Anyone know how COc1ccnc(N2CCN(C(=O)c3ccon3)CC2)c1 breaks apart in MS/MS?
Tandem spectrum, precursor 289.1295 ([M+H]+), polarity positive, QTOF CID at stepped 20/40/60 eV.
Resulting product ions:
93.0222 2
96.0093 4
125.0721 10
137.0724 8
139.0514 2
149.0718 7
151.0878 26
163.0878 4
177.1035 5
178.1000 2
194.1301 3
220.1093 7
261.1357 2
289.1316 100
